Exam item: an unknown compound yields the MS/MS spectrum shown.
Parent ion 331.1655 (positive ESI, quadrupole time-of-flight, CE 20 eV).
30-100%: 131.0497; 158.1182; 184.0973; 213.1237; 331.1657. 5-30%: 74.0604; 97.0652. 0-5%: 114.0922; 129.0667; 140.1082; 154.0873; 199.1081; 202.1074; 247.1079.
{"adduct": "[M+H]+", "formula": "C18H22N2O4", "smiles": "C1CCC2(CO1)CN(C(=O)NCc1coc3ccccc13)CCO2"}
